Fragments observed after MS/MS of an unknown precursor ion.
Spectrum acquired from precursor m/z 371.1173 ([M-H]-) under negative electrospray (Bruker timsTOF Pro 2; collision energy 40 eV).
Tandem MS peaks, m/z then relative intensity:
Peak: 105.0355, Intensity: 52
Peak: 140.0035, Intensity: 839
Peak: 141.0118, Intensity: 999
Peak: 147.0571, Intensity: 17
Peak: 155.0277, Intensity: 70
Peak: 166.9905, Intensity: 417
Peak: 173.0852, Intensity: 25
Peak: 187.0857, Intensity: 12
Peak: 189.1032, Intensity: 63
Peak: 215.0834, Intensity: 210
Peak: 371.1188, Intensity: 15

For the [M-H]- case the neutral comes to 371.1173 + 1.0073 = 372.1246 Da.
formula_candidates=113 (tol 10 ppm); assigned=C20H21ClN2O3; error=+1.4 ppm; rdbe=11
Candidate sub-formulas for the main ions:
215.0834 C12H11N2O2-, loss of C8H9ClO
189.1032 C11H13N2O-, loss of C9H7ClO2
166.9905 C8H4ClO2-, loss of C12H16N2O
155.0277 C8H8ClO-, loss of C12H12N2O2
141.0118 C7H6ClO-, loss of C13H14N2O2
140.0035 C7H5ClO-, loss of C13H15N2O2
105.0355 C7H5O-, loss of C13H15ClN2O2
Q: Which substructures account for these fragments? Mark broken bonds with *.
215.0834 *C(=O)NCc1cccc(NC(=O)C2CC2)c1
189.1032 *NCc1cccc(NC(=O)C2CC2)c1
166.9905 *Oc1ccc(Cl)cc1CC(*)=O
155.0277 *Cc1cc(Cl)ccc1OC
What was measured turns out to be COc1ccc(Cl)cc1CC(=O)NCc1cccc(NC(=O)C2CC2)c1, i.e. C20H21ClN2O3.
